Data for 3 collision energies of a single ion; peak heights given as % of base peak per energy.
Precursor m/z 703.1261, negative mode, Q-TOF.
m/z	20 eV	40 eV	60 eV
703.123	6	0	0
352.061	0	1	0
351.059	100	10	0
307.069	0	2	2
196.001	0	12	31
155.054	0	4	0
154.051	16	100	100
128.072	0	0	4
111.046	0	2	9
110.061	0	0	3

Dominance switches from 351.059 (C14H15N4O3S2-) to 154.051 (C7H8NO3-) across the collision energy range.
ADDUCT	[2M-H]-
FORMULA	C14H16N4O3S2
SMILES	Cc1ccsc1-c1nsc(NC(=O)NC2CCC(C(=O)O)C2)n1
